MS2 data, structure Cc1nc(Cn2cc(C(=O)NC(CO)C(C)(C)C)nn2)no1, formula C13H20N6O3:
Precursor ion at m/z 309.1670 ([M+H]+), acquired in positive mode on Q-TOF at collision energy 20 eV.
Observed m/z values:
118.1234 = 64 C6H16NO+, 122.0355 = 13, 139.0626 = 17 C5H7N4O+,
164.0462 = 95, 168.1024 = 24, 194.1297 = 18 C10H16N3O+,
197.1291 = 38, 209.0791 = 20 C7H9N6O2+, 239.1507 = 100,
253.1661 = 12, 281.1608 = 15, 309.1677 = 59 C13H21N6O3+
Ion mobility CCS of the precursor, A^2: 177.3
